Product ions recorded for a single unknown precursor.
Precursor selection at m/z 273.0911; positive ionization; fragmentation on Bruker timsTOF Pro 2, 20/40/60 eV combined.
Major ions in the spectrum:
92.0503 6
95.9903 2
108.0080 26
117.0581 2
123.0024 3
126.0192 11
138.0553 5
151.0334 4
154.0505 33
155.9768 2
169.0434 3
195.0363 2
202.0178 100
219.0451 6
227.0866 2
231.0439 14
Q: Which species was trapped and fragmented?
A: [M+H]+
Q: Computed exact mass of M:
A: 272.0831
Q: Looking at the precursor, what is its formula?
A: C11H17N2O4S+
Q: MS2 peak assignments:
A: 231.0439 C8H11N2O4S+, 202.0178 C7H8NO4S+, 108.0080 C5H2NO2+
Q: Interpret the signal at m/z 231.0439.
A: C8H11N2O4S+
Q: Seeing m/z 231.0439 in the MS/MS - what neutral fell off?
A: C3H6
Q: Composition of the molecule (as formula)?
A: C11H16N2O4S
Q: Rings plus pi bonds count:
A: 5
Q: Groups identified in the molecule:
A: carboxylic acid; sulfonamide
Q: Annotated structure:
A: CCn1cc(S(=O)(=O)NCC2CC2)cc1C(=O)O
